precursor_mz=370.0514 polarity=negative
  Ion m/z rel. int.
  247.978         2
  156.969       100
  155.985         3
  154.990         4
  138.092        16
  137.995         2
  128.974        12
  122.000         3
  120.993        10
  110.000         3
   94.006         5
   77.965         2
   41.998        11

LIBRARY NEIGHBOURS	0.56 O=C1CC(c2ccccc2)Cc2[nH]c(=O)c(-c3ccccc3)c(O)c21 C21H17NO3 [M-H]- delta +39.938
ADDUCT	[M-H]-
NEUTRAL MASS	371.0594
CANDIDATE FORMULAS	C9H21Cl2FN3O5P (+1.8 ppm), C22H10FNO4 (-1.9 ppm), C16H18ClNO5S (-2.0 ppm), C12H19FNO7PS (-4.6 ppm); 75 CHNOPSFCl formulas within 5 ppm
FORMULA	C16H18ClNO5S
GROUPS	amide, sulfonamide, benzene ring, aryl chloride
SMILES	O=C(CC1CCC2CC12)NS(=O)(=O)c1cc2c(cc1Cl)OCCO2
INSTRUMENT	Orbitrap ID-X
COLLISION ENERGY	NCE 60%
